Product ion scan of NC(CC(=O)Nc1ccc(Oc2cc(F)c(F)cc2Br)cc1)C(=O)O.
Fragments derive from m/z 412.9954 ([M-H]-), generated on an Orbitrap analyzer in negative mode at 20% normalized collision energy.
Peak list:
strong (>30%): 114.0195 412.9940
medium (5-30%): 78.9187 96.0089 297.9675 369.0040 394.9835 395.9674
weak (<5%): 70.0296 71.0136 72.0089 351.9775 352.9730
